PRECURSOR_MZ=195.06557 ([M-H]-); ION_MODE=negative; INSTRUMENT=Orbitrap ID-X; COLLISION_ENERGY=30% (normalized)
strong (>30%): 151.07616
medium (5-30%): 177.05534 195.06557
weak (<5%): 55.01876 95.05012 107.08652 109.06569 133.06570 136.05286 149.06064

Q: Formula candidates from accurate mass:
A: C5H13ClN4O2 (+0.7 ppm), C11H13FS (+3.3 ppm), C10H12O4 (-3.6 ppm); 4 CHNOPSFCl formulas within 5 ppm
Q: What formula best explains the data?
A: C10H12O4
Q: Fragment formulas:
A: 177.05534 C10H9O3-; 151.07616 C9H11O2-; 136.05286 C8H8O2-; 133.06570 C9H9O-
Q: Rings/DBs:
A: 5
Q: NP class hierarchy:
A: Shikimates and Phenylpropanoids / Phenolic acids (C6-C1)
Q: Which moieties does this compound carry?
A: carboxylic acid, phenol, benzene ring
Q: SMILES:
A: Cc1c(C)c(C(=O)O)c(O)c(C)c1O
Q: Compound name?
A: 2,4-dihydroxy-3,5,6-trimethylbenzoic acid
Q: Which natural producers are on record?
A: Umbelopsis ramanniana, Aspergillus nidulans
